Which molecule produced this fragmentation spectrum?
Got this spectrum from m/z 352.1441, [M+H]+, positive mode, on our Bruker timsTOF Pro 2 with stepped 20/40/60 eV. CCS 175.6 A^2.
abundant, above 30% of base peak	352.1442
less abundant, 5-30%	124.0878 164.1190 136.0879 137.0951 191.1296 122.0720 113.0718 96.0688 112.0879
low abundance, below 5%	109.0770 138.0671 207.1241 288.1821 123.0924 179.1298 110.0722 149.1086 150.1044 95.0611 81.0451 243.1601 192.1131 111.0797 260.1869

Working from [M+H]+: M = 352.1441 - 1.0073 = 351.1368 Da.
Mass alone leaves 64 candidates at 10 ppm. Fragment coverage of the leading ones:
C15H21N5O3S +0.9 ppm, 100%
C12H22FN5O4S -2.4 ppm, 100%
C13H26N3O4PS -3.8 ppm, 100%
C12H19F2N5O5 +4.0 ppm, 96%
C14H26ClN3O3S -4.3 ppm, 99%
Rather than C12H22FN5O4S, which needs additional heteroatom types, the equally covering C15H21N5O3S is selected (+0.9 ppm, RDBE 8).
Interpretation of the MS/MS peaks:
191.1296 C10H15N4+, loss of C5H7NO3S
164.1190 C9H14N3+, loss of C6H8N2O3S
136.0879 C7H10N3+, loss of C8H12N2O3S
124.0878 C6H10N3+, loss of C9H12N2O3S
122.0720 C6H8N3+, loss of C9H14N2O3S
113.0718 C5H9N2O+, loss of C10H13N3O2S
96.0688 C5H8N2+, loss of C10H14N3O3S
For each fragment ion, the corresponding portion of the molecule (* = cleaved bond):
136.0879 *CCN(*)c1cc(C)nn1C
124.0878 *CN(*)c1cc(C)nn1C
122.0720 *CN(*)c1cc(C)nn1C
113.0718 *NC1CCCN(*)C1=O
These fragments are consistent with 1-(1-cyanocyclopropyl)-N-[1-(1,3-dimethyl-1H-pyrazol-5-yl)-2-oxopiperidin-3-yl]methanesulfonamide, C15H21N5O3S (Cc1cc(N2CCCC(NS(=O)(=O)CC3(C#N)CC3)C2=O)n(C)n1).
